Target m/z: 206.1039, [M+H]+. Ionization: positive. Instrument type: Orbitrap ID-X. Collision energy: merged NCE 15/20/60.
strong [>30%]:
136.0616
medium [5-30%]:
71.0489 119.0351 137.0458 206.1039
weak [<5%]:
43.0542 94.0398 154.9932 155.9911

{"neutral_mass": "205.0964", "precursor_ion": "C9H12N5O+", "fragments": "136.0616 C5H6N5+, 119.0351 C5H3N4+, 71.0489 C4H7O+", "diagnostic_ions": "136.0616 = protonated adenine", "formula": "C9H11N5O", "rdbe": "7", "class": "Organoheterocyclic compounds > Imidazopyrimidines > Purines and purine derivatives", "groups": "aniline nitrogen, imidazole, pyrimidine", "smiles": "Nc1ncnc2c1ncn2C1CCCO1"}
